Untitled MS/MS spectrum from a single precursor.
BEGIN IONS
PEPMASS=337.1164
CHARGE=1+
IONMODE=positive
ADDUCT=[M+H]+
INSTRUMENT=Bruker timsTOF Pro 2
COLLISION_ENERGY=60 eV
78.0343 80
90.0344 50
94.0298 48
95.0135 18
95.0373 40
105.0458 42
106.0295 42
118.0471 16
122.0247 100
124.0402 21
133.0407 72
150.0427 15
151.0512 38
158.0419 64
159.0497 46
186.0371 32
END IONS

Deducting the [M+H]+ adduct from the precursor gives 337.1164 - 1.0073 = 336.1091 Da.
Of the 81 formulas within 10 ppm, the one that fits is C17H15F3N2O2 (+1.7 ppm, RDBE 10).
Observed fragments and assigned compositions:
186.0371 C8H6F2NO2+, loss of C9H10FN
151.0512 C7H7N2O2+, loss of C10H9F3
150.0427 C7H6N2O2+, loss of C10H10F3
124.0402 C6H6NO2+, loss of C11H10F3N
122.0247 C6H4NO2+, loss of C11H12F3N
78.0343 C5H4N+, loss of C12H12F3NO2
Substructures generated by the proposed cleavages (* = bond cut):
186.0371 *C(=O)c1ccc(OCC(F)F)nc1
124.0402 *Oc1ccc(C(*)=O)cn1
122.0247 *Oc1ccc(C(*)=O)cn1
78.0343 *c1ccc(*)nc1
Match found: C17H15F3N2O2 / c1ccc(C2CCN2C(=O)c2ccc(OCC(F)F)nc2)cc1F
